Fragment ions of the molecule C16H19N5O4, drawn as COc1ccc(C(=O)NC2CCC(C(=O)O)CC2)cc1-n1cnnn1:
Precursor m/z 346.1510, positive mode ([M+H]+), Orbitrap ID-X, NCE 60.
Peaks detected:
strong (>30%): 175.0498 165.0655 134.0471 120.0440 [C7H6NO+] 108.0565 92.0491 [C6H6N+] 81.0695 [C6H9+] 65.0383 [C5H5+]
